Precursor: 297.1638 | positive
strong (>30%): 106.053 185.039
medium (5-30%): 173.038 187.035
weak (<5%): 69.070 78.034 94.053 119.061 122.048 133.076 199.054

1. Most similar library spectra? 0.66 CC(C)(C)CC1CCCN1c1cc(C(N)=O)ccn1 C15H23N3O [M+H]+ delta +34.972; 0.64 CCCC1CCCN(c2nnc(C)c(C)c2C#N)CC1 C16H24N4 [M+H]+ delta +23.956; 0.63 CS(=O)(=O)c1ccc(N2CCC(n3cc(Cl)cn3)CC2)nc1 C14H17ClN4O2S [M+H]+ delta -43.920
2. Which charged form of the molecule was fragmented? [M+H]+
3. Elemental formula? C15H24N2O2S
4. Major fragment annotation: 106.053 C6H6N2+; 94.053 C5H6N2+; 69.070 C5H9+
5. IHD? 5
6. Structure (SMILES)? CC(C)C1CN(c2ccc(S(C)(=O)=O)cn2)C1C(C)C
7. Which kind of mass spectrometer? Bruker timsTOF Pro 2
8. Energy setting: 40 eV
9. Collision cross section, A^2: 175.2
